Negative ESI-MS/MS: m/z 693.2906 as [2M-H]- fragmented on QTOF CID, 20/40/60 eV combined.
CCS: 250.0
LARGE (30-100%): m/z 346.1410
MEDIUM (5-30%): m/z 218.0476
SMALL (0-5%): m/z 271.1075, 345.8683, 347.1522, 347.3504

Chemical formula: C17H21N3O5
Proposed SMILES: CNC(=O)C1CCCN1C(=O)CNC(=O)Cc1cccc(C(=O)O)c1
What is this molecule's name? 3-[({2-[2-(methylcarbamoyl)pyrrolidin-1-yl]-2-oxoethyl}carbamoyl)methyl]benzoic acid
